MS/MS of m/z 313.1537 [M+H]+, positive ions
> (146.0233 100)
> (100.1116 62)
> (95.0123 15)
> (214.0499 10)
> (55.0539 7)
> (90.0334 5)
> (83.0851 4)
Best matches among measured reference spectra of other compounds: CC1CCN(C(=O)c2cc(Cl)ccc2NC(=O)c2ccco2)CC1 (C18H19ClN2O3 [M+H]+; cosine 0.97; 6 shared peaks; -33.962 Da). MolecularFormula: C18H20N2O3. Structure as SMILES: C1CCN(C(=O)c2ccccc2NC(=O)c2ccco2)CC1C. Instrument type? Orbitrap ID-X. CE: NCE 60%.
